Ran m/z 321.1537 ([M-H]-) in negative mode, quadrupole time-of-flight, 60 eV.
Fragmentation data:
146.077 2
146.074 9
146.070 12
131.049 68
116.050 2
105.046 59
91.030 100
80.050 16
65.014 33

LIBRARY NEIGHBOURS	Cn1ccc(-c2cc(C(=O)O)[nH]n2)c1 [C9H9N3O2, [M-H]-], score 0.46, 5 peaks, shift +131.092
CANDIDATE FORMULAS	C11H26N6OS2 (+0.1 ppm), C16H20F2N4O (+1.4 ppm), C13H24F2N4OS (-9.0 ppm); 31 CHNOPSFCl formulas within 10 ppm
FORMULA	C16H20F2N4O
FRAGMENTS	80.050 C5H6N-, 65.014 C3HN2-
SMILES	Cn1ccc(-c2cc(C(=O)NC3CCC(C(F)F)CC3)n[nH]2)c1
